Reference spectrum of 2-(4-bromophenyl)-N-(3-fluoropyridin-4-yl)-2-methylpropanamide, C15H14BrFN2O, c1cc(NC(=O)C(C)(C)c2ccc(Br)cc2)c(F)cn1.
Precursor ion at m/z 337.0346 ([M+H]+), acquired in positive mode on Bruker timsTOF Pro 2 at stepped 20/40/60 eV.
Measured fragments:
90.0475(0.02); 96.0254(0.02) (C5H3FN+); 113.0518(0.78) (C5H6FN2+); 114.0358(0.07); 117.0709(0.20);
118.0785(0.22); 168.9653(0.44); 196.9967(0.68); 337.0351(1.00) (C15H15BrFN2O+)
